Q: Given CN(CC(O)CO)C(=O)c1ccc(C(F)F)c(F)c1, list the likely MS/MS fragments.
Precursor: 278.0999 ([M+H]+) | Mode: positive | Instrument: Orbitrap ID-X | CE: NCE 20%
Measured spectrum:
	44.0495 7 (C2H6N+)
	70.0650 9 (C4H8N+)
	88.0756 10 (C4H10NO+)
	173.0210 39 (C8H4F3O+)
	204.0630 7 (C9H9F3NO+)
	216.0633 4 (C10H9F3NO+)
	247.0575 2 (C11H10F3O3+)
	260.0892 100 (C12H13F3NO2+)
	278.1001 10 (C12H15F3NO3+)
